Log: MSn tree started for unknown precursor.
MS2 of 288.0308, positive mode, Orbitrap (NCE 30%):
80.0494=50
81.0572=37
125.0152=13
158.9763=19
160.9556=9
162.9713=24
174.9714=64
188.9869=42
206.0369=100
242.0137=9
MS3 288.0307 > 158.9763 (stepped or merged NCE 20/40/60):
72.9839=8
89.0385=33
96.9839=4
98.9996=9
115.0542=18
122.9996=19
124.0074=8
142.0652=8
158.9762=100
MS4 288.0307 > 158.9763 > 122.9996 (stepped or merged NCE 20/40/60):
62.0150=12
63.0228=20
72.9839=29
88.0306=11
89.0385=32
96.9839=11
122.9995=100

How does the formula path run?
C11H12Cl2N3O2+ -(C4H7N3O2)-> C7H5Cl2+ -(ClH)-> C7H4Cl+
Adduct: [M+H]+
Formula: C11H11Cl2N3O2
Smiles: OCc1cn(CCOc2c(Cl)cccc2Cl)nn1
